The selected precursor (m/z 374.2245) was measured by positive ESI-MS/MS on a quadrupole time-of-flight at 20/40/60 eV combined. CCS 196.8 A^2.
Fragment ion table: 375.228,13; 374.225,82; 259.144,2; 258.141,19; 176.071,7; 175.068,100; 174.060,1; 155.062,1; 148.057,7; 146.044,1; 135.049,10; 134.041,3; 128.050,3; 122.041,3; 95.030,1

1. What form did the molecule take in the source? [M+H]+
2. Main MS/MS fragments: 258.141 C15H17FN3+, 175.068 C10H8FN2+
3. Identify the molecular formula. C21H28FN3O2
4. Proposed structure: Fc1ccccc1-n1ccc(CN2CCC(OCC3CCCCO3)CC2)n1
